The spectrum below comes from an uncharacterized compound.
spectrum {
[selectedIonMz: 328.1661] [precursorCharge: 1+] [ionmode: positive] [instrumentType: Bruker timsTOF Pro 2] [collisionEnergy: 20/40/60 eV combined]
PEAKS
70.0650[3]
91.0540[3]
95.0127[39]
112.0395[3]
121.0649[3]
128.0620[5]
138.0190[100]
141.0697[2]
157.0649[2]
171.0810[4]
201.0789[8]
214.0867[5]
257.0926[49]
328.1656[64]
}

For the [M+H]+ case the neutral comes to 328.1661 - 1.0073 = 327.1588 Da.
Tolerance 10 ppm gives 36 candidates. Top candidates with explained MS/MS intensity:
C10H23ClFN7O2 +0.7 ppm, 72%
C11H27ClN5O2P -0.8 ppm, 74%
C18H21N3O3 +1.6 ppm, 100%
C16H23F2N3S +2.3 ppm, 72%
C15H28ClF2NS -3.3 ppm, 71%
The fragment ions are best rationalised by C18H21N3O3 (delta +1.6 ppm, RDBE 10).
Subformula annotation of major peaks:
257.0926 C14H13N2O3+, loss of pyrrolidine (C4H9N)
214.0867 C13H12NO2+, loss of C5H10N2O
201.0789 C12H11NO2+, loss of C6H11N2O
138.0190 C6H4NO3+, loss of C12H18N2
128.0620 C10H8+, loss of C8H14N3O3
95.0127 C5H3O2+, loss of C13H19N3O
70.0650 C4H8N+, loss of C14H14N2O3; pyrrolinium (proline/pyrrolidine immonium)
Product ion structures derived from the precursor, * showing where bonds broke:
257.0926 *Cc1ccc(CNC(=O)c2ccc(C(N)=O)o2)cc1
214.0867 *Cc1ccc(CNC(=O)c2ccc(*)o2)cc1
201.0789 *c1ccc(CNC(=O)c2ccc(*)o2)cc1
138.0190 *C(=O)c1ccc(C(N)=O)o1
Confirmed: NC(=O)c1ccc(C(=O)NCc2ccc(CN3CCCC3)cc2)o1 (C18H21N3O3).
